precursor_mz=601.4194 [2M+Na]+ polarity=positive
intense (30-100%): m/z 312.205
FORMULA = C17H27N3O
INSTRUMENT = Bruker timsTOF Pro 2
COLLISION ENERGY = 20 eV
CCS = 258.8
